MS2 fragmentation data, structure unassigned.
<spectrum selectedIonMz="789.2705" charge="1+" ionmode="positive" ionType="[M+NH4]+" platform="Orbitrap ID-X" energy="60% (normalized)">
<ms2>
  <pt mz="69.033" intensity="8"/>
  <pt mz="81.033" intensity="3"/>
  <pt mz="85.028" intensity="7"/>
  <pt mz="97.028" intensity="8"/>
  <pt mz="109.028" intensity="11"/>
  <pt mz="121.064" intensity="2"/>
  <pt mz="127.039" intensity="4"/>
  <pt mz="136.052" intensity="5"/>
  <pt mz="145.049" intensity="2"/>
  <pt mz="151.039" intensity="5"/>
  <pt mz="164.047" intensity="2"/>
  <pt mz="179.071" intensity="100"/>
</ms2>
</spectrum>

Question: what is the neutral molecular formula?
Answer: C37H41NO17
Question: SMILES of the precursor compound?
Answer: COc1cc(C)c(C(=O)Oc2cc(C)c(C(=O)Oc3cc(C)c(C(=O)NC(C)C(=O)O)c(O)c3)c(OC3OC(CO)C(O)C(O)C3OC(C)=O)c2)c(OC)c1
Question: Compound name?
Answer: Amidepsine H
